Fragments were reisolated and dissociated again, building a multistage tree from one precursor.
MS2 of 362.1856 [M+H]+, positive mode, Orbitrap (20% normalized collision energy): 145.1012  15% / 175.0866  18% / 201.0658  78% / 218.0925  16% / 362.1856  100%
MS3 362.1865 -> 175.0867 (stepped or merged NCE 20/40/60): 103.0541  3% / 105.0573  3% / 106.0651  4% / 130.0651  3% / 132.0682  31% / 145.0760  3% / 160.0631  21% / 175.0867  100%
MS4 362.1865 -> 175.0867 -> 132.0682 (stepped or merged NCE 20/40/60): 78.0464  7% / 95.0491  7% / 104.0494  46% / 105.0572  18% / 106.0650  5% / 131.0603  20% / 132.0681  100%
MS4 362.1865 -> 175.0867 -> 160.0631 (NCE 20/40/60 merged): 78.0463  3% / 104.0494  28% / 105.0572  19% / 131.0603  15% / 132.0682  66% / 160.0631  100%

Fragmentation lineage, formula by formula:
C22H24N3O2+ -(C12H13NO)-> C10H11N2O+ -(C2H3O)-> C8H8N2+
C22H24N3O2+ -(C12H13NO)-> C10H11N2O+ -(CH3)-> C9H8N2O+
Formula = C22H23N3O2
Smiles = Cn1c(=O)ccc2ccc(NC(=O)NC3(C)CCCc4ccccc43)cc21
